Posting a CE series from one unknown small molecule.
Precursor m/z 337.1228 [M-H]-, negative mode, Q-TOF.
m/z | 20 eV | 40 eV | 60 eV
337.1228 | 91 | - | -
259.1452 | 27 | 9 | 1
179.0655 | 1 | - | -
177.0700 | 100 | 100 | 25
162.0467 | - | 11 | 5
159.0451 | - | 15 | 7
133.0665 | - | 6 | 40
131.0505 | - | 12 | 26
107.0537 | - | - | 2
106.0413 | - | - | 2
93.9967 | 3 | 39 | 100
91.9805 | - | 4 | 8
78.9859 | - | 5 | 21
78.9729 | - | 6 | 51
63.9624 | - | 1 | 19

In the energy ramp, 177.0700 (C6H13N2O2S-) starts as the base peak and 93.9967 (CH4NO2S-) ends as it.
{"fragments": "259.1452 C15H19N2O2-, 177.0700 C6H13N2O2S-, 162.0467 C5H10N2O2S-, 159.0451 C10H7O2-, 133.0665 C9H9O-, 131.0505 C9H7O-, 93.9967 CH4NO2S-, 78.9859 CH3O2S-", "formula": "C16H22N2O4S", "smiles": "CS(=O)(=O)NC1CCCN(C(=O)C2COc3ccccc3C2)C1"}
